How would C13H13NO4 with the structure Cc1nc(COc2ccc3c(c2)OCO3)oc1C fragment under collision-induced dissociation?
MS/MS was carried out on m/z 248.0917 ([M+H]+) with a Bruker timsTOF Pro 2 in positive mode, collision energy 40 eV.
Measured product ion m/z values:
30-100%: 110.0605 / 111.0683 | 5-30%: 109.0288 | 0-5%: 82.0653 / 151.0394 / 69.0340 / 81.0337
